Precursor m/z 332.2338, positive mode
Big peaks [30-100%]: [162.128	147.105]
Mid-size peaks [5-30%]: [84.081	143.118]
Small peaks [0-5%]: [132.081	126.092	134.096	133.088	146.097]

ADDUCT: [M+H]+
FORMULA: C19H29N3O2
FRAGMENTS: 162.128 C11H16N+; 147.105 C10H13N+; 143.118 C7H15N2O+; 132.081 C9H10N+; 84.081 C5H10N+
SMILES: CCc1ccc(CC)c(NCC(=O)N2CCCC(NC(C)=O)C2)c1
INSTRUMENT: Bruker timsTOF Pro 2
COLLISION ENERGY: 40 eV
CCS: 183.8
